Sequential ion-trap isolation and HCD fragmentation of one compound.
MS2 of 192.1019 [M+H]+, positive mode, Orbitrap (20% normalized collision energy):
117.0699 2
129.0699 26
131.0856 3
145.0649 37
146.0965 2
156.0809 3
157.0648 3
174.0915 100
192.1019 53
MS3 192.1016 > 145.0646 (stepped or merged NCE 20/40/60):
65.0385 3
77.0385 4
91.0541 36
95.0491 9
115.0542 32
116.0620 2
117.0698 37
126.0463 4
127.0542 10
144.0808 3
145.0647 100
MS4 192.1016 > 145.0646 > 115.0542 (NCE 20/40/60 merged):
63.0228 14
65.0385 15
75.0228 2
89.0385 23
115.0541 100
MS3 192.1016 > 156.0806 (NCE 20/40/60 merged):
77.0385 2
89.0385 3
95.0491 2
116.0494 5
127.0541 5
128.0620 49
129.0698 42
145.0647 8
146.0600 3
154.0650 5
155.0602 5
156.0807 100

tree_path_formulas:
C11H14NO2+ -(CH5NO)-> C10H9O+ -(CH2O)-> C9H7+
C11H14NO2+ -(H4O2)-> C11H10N+
What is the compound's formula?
C11H13NO2
Annotation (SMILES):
C1NCC(C(=O)O)C1c1ccccc1
